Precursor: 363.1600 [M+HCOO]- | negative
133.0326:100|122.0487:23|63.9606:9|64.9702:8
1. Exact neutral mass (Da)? 318.1613
2. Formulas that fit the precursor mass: C14H26N2O4S (+1.5 ppm), C14H24ClFN4O (-1.5 ppm), C10H25F2N4O3P (-4.5 ppm), C12H23FN6OS (-6.3 ppm), C10H22N8O2S (+9.9 ppm); 32 CHNOPSFCl formulas within 10 ppm
3. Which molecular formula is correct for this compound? C14H26N2O4S
4. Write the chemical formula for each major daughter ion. 133.0326 C5H9O2S-, 122.0487 C6H6N2O-, 64.9702 HO2S-, 63.9606 O2S-
5. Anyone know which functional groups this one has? sulfone; alcohol; urea; piperidine
6. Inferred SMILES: O=C(NCC1CCCCS1(=O)=O)N1CCCCC1CCO
7. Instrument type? Bruker timsTOF Pro 2
8. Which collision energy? 60 eV
9. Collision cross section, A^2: 193.6
